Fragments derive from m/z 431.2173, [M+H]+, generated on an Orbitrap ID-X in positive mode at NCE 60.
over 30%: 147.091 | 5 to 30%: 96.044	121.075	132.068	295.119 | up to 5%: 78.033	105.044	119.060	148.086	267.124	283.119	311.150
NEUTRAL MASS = 430.2117
PRECURSOR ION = C24H27N6O2+
FRAGMENTS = 311.150 C17H19N4O2+, 295.119 C16H15N4O2+, 148.086 C8H10N3+, 147.091 C9H11N2+, 132.068 C8H8N2+, 121.075 C7H9N2+, 119.060 C7H7N2+
FORMULA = C24H26N6O2
RDBE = 15
GROUPS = methoxy, aniline nitrogen, benzene ring, pyridine, piperazine, pyrazole, pyrimidine
SMILES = COc1ccc(-c2cc3nc(C)cc(N4CCN(c5ccccn5)CC4)n3n2)cc1OC
